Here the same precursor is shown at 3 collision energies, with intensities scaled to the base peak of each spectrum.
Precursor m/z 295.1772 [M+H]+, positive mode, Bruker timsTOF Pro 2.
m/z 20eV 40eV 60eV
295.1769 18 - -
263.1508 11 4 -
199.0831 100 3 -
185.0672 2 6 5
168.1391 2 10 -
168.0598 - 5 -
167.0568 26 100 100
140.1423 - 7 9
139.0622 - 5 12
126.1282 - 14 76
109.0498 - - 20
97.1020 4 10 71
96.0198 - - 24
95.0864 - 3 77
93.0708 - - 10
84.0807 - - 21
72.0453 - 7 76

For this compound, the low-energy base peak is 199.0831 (C7H11N4O3+) and the high-energy base peak is 167.0568 (C6H7N4O2+).
Fragments	263.1508 C13H19N4O2+, 199.0831 C7H11N4O3+, 167.0568 C6H7N4O2+, 139.0622 C5H7N4O+, 126.1282 C8H16N+, 109.0498 C4H5N4+, 97.1020 C7H13+, 96.0198 C3H2N3O+
Formula	C14H22N4O3
Smiles	COC(=O)c1ncn(CC(=O)N(C)C2CCCCC2C)n1
Name	methyl 1-{[methyl(2-methylcyclohexyl)carbamoyl]methyl}-1H-1,2,4-triazole-3-carboxylate
